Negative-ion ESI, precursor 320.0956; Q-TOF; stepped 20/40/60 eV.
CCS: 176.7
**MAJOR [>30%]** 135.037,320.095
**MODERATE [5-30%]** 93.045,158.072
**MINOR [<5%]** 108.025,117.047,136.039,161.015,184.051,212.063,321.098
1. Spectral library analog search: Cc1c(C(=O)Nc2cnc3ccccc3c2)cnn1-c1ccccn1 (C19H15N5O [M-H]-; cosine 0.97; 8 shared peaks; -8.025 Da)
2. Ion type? [M-H]-
3. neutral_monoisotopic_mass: 321.1026
4. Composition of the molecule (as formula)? C17H12FN5O
5. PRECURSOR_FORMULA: C17H11FN5O-
6. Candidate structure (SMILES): Cc1c(C(=O)Nc2ccc(F)c(C#N)c2)cnn1-c1ccccn1
